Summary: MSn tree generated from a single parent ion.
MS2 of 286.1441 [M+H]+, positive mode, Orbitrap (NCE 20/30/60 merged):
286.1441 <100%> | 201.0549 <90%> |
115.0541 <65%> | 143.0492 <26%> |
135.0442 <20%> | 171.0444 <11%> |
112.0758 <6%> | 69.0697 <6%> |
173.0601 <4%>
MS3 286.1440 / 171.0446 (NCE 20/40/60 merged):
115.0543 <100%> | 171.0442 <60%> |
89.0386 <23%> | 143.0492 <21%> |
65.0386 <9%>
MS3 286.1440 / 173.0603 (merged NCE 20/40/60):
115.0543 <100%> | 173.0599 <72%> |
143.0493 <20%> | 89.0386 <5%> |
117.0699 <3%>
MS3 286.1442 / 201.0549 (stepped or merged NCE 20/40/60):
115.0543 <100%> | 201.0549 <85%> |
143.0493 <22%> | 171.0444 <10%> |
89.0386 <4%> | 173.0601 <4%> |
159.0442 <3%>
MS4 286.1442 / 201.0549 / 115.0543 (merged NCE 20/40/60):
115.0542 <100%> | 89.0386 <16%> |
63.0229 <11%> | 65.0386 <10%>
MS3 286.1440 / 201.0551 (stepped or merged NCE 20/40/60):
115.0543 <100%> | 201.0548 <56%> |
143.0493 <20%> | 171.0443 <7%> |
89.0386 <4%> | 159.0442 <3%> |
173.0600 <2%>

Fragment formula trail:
C17H20NO3+, minus C6H13NO gives C11H7O2+
C17H20NO3+, minus C6H11NO gives C11H9O2+
C17H20NO3+, minus C5H11N gives C12H9O3+, minus C3H2O3 gives C9H7+
Formula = C17H19NO3
Class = Alkaloids and derivatives
Smiles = O=C(C=CC=Cc1ccc2c(c1)OCO2)N1CCCCC1
Name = piperine
